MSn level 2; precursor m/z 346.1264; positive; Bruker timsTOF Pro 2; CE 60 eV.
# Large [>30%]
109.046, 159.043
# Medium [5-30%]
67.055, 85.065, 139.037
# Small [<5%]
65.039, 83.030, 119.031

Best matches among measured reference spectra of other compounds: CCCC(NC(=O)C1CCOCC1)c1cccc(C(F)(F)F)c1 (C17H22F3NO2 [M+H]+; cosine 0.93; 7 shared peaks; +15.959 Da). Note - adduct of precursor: [M+H]+. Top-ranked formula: C16H18F3NO4. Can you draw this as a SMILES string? O=C(O)CN(Cc1ccc(C(F)(F)F)cc1)C(=O)C1CCCOC1.
